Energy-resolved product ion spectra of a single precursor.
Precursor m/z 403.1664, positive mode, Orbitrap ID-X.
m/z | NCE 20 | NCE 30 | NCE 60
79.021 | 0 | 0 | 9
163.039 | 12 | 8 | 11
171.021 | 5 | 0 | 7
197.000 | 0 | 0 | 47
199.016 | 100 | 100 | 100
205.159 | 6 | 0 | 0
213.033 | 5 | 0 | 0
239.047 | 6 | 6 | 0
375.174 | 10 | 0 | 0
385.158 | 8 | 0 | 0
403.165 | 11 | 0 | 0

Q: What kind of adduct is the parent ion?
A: [M+H]+
Q: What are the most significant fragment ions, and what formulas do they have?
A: 199.016 C9H8ClO3+; 197.000 C9H6ClO3+; 163.039 C9H7O3+
Q: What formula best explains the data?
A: C23H27ClO4
Q: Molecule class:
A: Organic oxygen compounds > Organooxygen compounds > Carbonyl compounds
Q: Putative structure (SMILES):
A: CC(C=CC1(C)C(C)C=CC(=O)C1C)=CCc1c(O)c(Cl)c(C)c(C=O)c1O
Q: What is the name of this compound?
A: Ilicicolin E
Q: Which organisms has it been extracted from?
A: Neonectria ditissima
